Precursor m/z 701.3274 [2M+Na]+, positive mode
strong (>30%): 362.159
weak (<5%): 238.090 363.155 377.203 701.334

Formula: C18H21N5O2
Precursor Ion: C36H42N10NaO4+
Fragments: 362.159 C18H21N5NaO2+
Instrument: Bruker timsTOF Pro 2
Collision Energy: stepped 20/40/60 eV
Ccs: 277.3
